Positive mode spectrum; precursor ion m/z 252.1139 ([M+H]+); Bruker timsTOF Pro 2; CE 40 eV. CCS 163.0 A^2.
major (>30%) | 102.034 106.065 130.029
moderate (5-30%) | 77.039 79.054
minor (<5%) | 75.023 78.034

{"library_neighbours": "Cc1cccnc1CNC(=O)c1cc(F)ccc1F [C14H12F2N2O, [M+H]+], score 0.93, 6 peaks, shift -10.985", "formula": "C15H13N3O", "precursor_ion": "C15H14N3O+", "fragments": "130.029 C8H4NO+; 106.065 C7H8N+; 102.034 C7H4N+; 79.054 C6H7+; 77.039 C6H5+", "name": "3-cyano-N-[(3-methylpyridin-2-yl)methyl]benzamide", "smiles": "Cc1cccnc1CNC(=O)c1cccc(C#N)c1"}
